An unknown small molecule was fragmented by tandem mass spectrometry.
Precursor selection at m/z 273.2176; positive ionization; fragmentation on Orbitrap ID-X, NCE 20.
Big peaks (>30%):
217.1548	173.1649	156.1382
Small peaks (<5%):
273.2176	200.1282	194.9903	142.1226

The [M+H]+ assignment implies a neutral mass of 273.2176 - 1.0073 = 272.2103 Da.
Searching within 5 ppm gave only C14H28N2O3 (+1.2 ppm, RDBE 2), so the assignment is unambiguous.
The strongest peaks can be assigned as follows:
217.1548 C10H21N2O3+, loss of butene (C4H8)
173.1649 C9H21N2O+, loss of a Boc group, as isobutene + CO2 (C5H8O2)
156.1382 C9H18NO+, loss of C5H11NO2
ID: CN(C(=O)OC(C)(C)C)C(CN)CC1CCCOC1  FORMULA: C14H28N2O3
